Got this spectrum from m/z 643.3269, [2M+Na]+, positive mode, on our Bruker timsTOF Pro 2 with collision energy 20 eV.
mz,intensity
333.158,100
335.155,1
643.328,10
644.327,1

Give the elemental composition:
C19H22N2O2
Fragment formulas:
333.158 C19H22N2NaO2+
